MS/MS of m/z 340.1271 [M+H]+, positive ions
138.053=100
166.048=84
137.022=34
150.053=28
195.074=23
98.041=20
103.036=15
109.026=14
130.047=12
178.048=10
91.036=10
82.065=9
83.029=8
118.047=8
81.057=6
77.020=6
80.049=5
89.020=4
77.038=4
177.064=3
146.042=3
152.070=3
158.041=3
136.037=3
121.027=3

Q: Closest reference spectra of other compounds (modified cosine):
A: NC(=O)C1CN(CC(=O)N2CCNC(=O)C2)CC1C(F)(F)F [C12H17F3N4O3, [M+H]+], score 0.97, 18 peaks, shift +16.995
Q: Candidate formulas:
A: C17H20F2NO2P (-0.4 ppm), C16H16F3N3O2 (+1.1 ppm), C14H21F3NO3P (-3.8 ppm), C12H23Cl2N5O2 (-9.0 ppm), C14H24ClFNO3P (+9.4 ppm); 65 CHNOPSFCl formulas within 10 ppm
Q: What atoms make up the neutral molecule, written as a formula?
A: C16H16F3N3O2
Q: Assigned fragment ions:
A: 166.048 C6H7F3NO+; 138.053 C5H7F3N+; 137.022 C5H4F3O+
Q: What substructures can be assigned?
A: amide; tertiary amine; benzene ring; pyrrolidine; trifluoromethyl
Q: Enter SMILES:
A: NC(=O)C1CN(Cc2cc(-c3ccccc3)on2)CC1C(F)(F)F
Q: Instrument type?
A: Bruker timsTOF Pro 2
Q: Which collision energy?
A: 60 eV
Q: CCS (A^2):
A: 177.4
